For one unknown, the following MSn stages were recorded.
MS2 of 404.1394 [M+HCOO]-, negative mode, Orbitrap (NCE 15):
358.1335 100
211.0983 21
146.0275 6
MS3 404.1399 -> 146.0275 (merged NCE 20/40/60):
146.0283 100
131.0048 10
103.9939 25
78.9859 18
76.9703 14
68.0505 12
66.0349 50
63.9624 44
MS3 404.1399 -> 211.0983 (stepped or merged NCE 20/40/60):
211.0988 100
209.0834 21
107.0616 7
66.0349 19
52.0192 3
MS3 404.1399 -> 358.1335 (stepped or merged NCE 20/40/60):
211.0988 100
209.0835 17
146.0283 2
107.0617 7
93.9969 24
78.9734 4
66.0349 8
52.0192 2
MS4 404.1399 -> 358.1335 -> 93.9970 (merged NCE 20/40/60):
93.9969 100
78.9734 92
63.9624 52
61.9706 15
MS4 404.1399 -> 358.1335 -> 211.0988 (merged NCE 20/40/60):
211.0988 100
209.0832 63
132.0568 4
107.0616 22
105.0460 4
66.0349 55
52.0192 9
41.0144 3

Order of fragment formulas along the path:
C18H22N5O4S- -(C13H14N4O2)-> C5H8NO2S-
C18H22N5O4S- -(C6H11NO4S)-> C12H11N4-
C18H22N5O4S- -(CH2O2)-> C17H20N5O2S- -(C16H16N4)-> CH4NO2S-
C18H22N5O4S- -(CH2O2)-> C17H20N5O2S- -(C5H9NO2S)-> C12H11N4-
Formula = C17H21N5O2S
Smiles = CS(=O)(=O)NC1CC(Nc2nc(-c3cccnc3)nc3c2CCC3)C1
